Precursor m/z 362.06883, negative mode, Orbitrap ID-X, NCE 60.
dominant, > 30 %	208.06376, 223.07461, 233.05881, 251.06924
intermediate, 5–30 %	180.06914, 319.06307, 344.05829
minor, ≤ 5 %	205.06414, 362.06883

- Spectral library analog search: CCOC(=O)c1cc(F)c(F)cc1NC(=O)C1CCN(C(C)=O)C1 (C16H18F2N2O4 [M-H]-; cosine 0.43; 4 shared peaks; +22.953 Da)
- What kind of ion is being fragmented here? [M-H]-
- Formula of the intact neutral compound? C20H14ClN3O2
- Exercise: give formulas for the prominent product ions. 344.05829 C20H11ClN3O-, 319.06307 C19H12ClN2O-, 251.06924 C14H9N3O2-, 223.07461 C13H9N3O-, 180.06914 C12H8N2-
- Count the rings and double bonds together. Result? 15
- What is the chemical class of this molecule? Organoheterocyclic compounds > Benzimidazoles > Phenylbenzimidazoles
- Putative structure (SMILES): NC(=O)c1ccc2nc(-c3ccc(Oc4ccc(Cl)cc4)cc3)[nH]c2c1
